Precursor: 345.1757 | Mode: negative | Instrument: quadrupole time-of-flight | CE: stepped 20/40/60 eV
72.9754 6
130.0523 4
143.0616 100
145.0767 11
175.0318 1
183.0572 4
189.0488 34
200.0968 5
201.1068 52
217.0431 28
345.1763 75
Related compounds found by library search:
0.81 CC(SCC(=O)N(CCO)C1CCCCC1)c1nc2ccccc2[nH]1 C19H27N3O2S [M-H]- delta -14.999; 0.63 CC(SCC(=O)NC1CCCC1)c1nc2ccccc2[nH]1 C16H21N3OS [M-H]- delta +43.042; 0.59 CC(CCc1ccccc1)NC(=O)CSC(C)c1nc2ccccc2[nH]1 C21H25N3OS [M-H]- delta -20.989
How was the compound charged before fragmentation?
[M-H]-
Which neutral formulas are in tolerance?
C10H28ClFN8S (-0.1 ppm), C18H26N4OS (+0.7 ppm), C10H22N10O4 (+1.2 ppm), C13H21F3N8 (-3.3 ppm), C15H24F2N4O3 (+3.8 ppm); 40 CHNOPSFCl formulas within 10 ppm
Composition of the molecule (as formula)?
C18H26N4OS
Which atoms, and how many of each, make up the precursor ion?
C18H25N4OS-
Assign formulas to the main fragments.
217.0431 C11H9N2OS-; 201.1068 C9H17N2OS-; 189.0488 C10H9N2S-; 145.0767 C9H9N2-; 143.0616 C9H7N2-; 130.0523 C8H6N2-; 72.9754 C2HOS-
What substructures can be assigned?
amide; tertiary amine; thioether; benzene ring; imidazole
What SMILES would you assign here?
CCN1CCCN(C(=O)CSC(C)c2nc3ccccc3[nH]2)CC1
